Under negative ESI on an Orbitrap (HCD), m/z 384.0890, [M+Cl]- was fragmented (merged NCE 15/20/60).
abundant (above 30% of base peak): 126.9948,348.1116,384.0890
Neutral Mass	349.1193
Formula	C17H20ClN3O3
Fragments	348.1116 C17H19ClN3O3-
Neutral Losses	ClH (hydrogen chloride) to 348.1116
Smiles	O=C(COc1ccc(Cl)cc1)Nc1cnn(CC2CCOCC2)c1
